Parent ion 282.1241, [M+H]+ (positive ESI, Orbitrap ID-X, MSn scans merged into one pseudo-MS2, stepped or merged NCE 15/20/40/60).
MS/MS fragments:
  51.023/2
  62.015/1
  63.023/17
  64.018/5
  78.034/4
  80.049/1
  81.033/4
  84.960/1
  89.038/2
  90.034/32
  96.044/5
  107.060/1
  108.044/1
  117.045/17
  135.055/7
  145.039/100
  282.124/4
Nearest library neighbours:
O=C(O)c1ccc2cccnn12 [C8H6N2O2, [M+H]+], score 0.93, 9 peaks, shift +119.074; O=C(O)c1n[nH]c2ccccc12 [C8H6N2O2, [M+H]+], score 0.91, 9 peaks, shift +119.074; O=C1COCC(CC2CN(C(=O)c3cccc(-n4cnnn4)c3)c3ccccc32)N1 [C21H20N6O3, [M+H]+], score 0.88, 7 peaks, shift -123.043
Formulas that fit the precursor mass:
C8H17ClFN7O (+0.4 ppm), C9H15N9S (-1.0 ppm), C16H15N3O2 (+1.4 ppm), C11H18F3N3S (-1.9 ppm); 12 CHNOPSFCl formulas within 5 ppm
Predicted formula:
C16H15N3O2
Which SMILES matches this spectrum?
COc1cc(C)ccc1NC(=O)c1cnn2ccccc12
